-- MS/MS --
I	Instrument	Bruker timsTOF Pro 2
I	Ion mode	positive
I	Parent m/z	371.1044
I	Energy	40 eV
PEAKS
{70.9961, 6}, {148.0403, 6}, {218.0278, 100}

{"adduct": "[M+H]+", "candidate_formulas": "C9H20Cl2N10S (+0.3 ppm), C17H17F3N2O2S (+2.3 ppm), C8H16F5N6O3P (+8.0 ppm), C13H21Cl2F5N2 (-8.3 ppm); 147 CHNOPSFCl formulas within 10 ppm", "formula": "C17H17F3N2O2S", "fragments": "218.0278 C11H8NO2S+", "smiles": "O=C(O)c1ccc(-c2nc(CN3CCC(C(F)(F)F)CC3)cs2)cc1"}
